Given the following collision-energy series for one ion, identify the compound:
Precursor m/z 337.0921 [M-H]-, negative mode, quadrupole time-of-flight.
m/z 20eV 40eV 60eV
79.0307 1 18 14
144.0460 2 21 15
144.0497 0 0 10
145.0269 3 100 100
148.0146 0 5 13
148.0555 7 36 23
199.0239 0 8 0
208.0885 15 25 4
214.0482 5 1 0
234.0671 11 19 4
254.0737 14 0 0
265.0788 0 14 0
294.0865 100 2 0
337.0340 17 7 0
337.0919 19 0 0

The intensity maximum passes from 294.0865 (C14H11F3N3O-) at low energy to 145.0269 (C7H4F3-) at high energy.
Formula: C15H13F3N4O2. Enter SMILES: c1ccc(C(F)(F)F)c(C(C)NC(=O)c2nccnc2C(N)=O)c1. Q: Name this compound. N2-{1-[2-(trifluoromethyl)phenyl]ethyl}pyrazine-2,3-dicarboxamide.
